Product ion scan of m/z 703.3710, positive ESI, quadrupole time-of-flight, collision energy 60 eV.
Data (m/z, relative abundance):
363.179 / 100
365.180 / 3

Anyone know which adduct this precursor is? [2M+Na]+. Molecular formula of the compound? C19H24N4O2. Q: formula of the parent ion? C38H48N8NaO4+.
